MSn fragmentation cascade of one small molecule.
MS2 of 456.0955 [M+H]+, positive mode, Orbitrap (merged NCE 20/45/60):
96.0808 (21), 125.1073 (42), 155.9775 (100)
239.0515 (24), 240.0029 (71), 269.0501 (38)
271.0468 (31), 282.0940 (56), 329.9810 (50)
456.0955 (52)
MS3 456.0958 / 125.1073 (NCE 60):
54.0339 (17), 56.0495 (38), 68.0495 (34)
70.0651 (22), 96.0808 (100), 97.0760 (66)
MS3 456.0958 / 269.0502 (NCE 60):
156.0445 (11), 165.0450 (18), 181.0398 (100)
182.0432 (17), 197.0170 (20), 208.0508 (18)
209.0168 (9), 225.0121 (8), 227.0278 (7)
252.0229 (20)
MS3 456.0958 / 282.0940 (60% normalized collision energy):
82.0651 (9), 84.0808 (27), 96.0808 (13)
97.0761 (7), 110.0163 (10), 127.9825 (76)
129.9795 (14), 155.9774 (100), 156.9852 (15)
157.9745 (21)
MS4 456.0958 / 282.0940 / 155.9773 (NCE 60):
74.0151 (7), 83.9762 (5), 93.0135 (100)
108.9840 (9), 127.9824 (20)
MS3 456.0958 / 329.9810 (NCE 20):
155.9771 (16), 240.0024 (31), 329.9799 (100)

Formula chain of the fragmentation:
C20H21ClF2N3O3S+, minus C13H8ClF2NO3S gives C7H13N2+
C20H21ClF2N3O3S+, minus C7H14N2 gives C13H7ClF2NO3S+
formula: C20H20ClF2N3O3S
class: Benzene and substituted derivatives / Sulfanilides
smiles: O=C(c1cc(S(=O)(=O)Nc2ccccc2F)c(F)cc1Cl)N1CCN2CCCC2C1
